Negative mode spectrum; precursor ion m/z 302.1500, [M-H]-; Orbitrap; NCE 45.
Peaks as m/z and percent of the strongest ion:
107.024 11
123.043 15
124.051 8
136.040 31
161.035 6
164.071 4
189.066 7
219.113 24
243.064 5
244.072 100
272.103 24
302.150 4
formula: C16H21N3O3
smiles: O(CC)c1ccc(CNc2nc(=O)cc(C)[nH]2)cc1OCC
